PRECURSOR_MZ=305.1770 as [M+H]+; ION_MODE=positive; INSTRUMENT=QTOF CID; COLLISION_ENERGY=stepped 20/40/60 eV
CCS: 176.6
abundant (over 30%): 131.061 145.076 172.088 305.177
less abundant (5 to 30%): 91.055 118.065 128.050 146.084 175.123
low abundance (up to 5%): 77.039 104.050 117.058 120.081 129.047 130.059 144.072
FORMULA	C19H20N4
SMILES	c1ccc2c(N3CCN(c4ccccc4C)CC3)ncnc2c1
